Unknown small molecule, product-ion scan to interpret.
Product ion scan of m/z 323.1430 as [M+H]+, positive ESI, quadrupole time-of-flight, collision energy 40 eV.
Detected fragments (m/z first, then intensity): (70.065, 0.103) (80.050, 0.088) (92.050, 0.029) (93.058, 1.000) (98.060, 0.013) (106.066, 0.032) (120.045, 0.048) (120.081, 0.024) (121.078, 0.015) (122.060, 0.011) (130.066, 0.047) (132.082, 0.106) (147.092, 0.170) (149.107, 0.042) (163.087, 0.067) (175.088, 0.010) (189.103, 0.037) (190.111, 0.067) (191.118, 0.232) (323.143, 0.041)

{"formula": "C16H22N2O3S", "smiles": "O=C(CS(=O)(=O)C1CCCC1)N1CCCC1c1ccncc1"}
